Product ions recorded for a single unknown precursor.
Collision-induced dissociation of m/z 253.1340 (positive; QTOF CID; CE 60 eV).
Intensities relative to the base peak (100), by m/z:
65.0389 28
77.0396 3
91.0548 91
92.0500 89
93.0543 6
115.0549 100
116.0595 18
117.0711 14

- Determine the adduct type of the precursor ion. [M+H-H2O]+
- Candidate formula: C16H18N2O2
- Deduced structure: Cc1cccc(C(=O)NCC(O)Cc2ccccc2)n1
- Proper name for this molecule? N-(2-hydroxy-3-phenylpropyl)-6-methylpyridine-2-carboxamide
